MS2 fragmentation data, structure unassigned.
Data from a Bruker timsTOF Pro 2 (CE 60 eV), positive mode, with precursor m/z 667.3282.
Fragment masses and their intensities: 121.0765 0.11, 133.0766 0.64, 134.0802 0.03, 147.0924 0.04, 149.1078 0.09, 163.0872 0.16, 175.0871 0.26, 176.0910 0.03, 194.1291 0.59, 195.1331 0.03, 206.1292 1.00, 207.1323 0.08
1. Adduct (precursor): [2M+H]+
2. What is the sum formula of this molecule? C16H20FN5O2
3. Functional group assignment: amide; lactam; pyrazole; aryl fluoride
4. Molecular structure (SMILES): CN1C(=O)CCC(CNC(=O)c2cc(F)c[nH]2)C1c1cnn(C)c1
